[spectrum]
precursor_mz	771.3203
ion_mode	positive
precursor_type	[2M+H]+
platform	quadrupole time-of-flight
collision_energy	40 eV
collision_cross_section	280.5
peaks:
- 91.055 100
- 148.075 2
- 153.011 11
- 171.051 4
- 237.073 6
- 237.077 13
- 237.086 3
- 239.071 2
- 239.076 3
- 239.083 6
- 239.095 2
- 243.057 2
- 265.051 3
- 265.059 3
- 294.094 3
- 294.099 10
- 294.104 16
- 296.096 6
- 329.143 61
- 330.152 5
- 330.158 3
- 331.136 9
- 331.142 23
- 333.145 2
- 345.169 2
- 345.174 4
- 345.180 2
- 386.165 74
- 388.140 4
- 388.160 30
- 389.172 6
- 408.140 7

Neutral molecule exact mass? 385.1557
Which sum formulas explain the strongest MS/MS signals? 153.011 C8H6ClO+, 91.055 C7H7+
What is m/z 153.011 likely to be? C8H6ClO+
Diagnostic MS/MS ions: 91.055 = benzyl/tropylium
Elemental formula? C21H24ClN3O2
Rings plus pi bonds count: 11
Functional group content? amide, urea, benzene ring, piperazine, aryl chloride
Identity: N-benzyl-4-(5-chloro-2-methylbenzoyl)-N-methylpiperazine-1-carboxamide
Tentative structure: c1(C(=O)N2CCN(C(=O)N(C)Cc3ccccc3)CC2)cc(Cl)ccc1C
